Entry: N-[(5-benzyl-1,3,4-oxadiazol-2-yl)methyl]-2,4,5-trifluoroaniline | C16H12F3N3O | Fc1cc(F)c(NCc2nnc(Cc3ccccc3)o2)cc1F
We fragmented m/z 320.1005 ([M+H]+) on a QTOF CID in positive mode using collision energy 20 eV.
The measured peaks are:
m/z: 149.084; Int: 0.02
m/z: 160.038; Int: 0.35 [C7H5F3N+]
m/z: 161.072; Int: 1.00 [C9H9N2O+]
m/z: 176.028; Int: 0.19
m/z: 320.101; Int: 0.13 [C16H13F3N3O+]
